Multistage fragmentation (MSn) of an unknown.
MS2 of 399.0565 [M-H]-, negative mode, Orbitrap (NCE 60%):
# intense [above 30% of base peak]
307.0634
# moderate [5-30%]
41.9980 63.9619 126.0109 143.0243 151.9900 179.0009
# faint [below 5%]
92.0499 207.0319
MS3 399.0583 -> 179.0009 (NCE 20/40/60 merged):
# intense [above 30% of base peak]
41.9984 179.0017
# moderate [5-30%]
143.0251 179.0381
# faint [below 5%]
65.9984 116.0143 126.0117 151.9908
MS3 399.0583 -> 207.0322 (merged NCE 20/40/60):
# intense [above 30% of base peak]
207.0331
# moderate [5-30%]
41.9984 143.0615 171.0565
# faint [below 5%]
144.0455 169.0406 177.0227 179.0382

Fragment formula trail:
C20H16ClN2O3S- -(C12H12O2S)-> C8H4ClN2O-
C20H16ClN2O3S- -(C10H8O2S)-> C10H8ClN2O-
1. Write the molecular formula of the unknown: C20H17ClN2O3S
2. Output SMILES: O=C(Nc1ccc(Cl)c(N2CCCS2(=O)=O)c1)c1cccc2ccccc12
